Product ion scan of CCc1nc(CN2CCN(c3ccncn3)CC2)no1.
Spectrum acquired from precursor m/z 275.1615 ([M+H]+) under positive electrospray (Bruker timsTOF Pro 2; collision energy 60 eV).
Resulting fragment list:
79.029 (52, C4H3N2+), 80.037 (22, C4H4N2+), 81.045 (29, C4H5N2+), 95.061 (100, C5H7N2+), 108.057 (61, C5H6N3+), 120.057 (35, C6H6N3+), 122.072 (71, C6H8N3+), 148.088 (69, C8H10N3+)
Ion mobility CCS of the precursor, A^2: 170.8
